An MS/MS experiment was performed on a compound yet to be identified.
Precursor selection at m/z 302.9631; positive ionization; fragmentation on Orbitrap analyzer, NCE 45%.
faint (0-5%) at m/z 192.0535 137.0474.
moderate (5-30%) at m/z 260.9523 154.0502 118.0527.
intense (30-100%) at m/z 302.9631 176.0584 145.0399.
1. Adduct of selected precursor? [M+H]+
2. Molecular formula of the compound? C9H7IN2O2
3. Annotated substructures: ester; methoxy; pyridine; imidazole
4. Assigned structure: COC(=O)c1ccc2ncc(I)n2c1
